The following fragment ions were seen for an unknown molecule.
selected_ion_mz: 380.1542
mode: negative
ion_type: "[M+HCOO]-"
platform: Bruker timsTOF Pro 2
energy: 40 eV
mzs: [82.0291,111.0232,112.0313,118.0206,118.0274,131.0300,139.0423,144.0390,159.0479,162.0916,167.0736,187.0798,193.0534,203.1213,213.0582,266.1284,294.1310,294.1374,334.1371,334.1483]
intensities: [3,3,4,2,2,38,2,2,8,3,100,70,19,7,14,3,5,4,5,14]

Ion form [M+HCOO]-; neutral M computed as 380.1542 - 44.9982 = 335.1560.
Elemental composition C16H19F2N5O (+0.7 ppm, RDBE 9), picked from 37 formulas within 10 ppm.
Peak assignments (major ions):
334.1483 C16H18F2N5O-, loss of formic acid from the adduct (CH2O2)
193.0534 C8H6FN4O-, loss of C9H14FNO2
187.0798 C7H9F2N4-, loss of C10H11NO3
167.0736 C7H8FN4-, loss of C10H12FNO3
159.0479 C5H5F2N4-, loss of C12H15NO3
112.0313 C4H3FN3-, loss of C13H17FN2O3
82.0291 C4H4NO-, loss of C13H16F2N4O2
The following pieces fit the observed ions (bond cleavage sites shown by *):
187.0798 *CN1CCn2c(nnc2C(F)F)C1
The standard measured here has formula C16H19F2N5O and structure n12c(nnc1C(F)F)CN(CC(=O)NCc1cccc(C)c1)CC2.
